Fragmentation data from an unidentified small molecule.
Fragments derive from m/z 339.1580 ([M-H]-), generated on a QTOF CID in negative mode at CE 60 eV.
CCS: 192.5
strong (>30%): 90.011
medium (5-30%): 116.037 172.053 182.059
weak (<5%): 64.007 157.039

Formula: C17H20N6O2
Smiles: c1cc(-n2ncc(C#N)c2N)ccc1C(=O)NCCN1CCOCC1
